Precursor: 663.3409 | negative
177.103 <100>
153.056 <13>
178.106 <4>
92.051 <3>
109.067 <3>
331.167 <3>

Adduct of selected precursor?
[2M-H]-
Based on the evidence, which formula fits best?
C18H24N2O4
Annotate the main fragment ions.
177.103 C10H13N2O-; 153.056 C8H9O3-; 92.051 C6H6N-
Molecular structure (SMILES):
CC(C)NC(=O)c1ccc(NC(=O)CC2(C(=O)O)CCCC2)cc1
Which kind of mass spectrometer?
Bruker timsTOF Pro 2
Energy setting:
60 eV
Collision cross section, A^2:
253.4
